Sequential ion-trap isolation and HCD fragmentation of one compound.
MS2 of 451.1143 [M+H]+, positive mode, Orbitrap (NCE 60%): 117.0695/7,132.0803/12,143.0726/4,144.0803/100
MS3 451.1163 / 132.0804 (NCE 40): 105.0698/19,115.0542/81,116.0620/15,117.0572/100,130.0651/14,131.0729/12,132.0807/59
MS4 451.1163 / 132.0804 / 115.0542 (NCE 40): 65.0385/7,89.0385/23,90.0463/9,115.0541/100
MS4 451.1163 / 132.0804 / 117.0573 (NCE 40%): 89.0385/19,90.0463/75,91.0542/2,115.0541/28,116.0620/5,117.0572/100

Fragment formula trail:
C21H24FN2O4S2+, minus C12H14FNO4S2 gives C9H10N+, minus H3N gives C9H7+
C21H24FN2O4S2+, minus C12H14FNO4S2 gives C9H10N+, minus CH3 gives C8H7N+
formula: C21H23FN2O4S2
smiles: Cc1cc(S(=O)(=O)C2CS(=O)(=O)CC2NCCc2c[nH]c3ccccc23)ccc1F
